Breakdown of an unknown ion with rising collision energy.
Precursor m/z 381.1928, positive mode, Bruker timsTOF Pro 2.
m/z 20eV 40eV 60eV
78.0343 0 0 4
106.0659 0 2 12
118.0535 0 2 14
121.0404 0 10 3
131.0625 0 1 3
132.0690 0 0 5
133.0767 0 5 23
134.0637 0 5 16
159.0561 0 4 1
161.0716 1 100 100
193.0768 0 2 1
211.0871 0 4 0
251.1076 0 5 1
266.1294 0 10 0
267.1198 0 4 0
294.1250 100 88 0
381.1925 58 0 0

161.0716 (C9H9N2O+) becomes the base peak at high energy, while 294.1250 (C17H16N3O2+) holds that role at low energy.
{"adduct": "[M+H]+", "formula": "C21H24N4O3", "name": "6-(cyclopropylamino)-N-[2-methyl-5-(morpholine-4-carbonyl)phenyl]pyridine-3-carboxamide", "smiles": "Cc1ccc(C(=O)N2CCOCC2)cc1NC(=O)c1ccc(NC2CC2)nc1"}
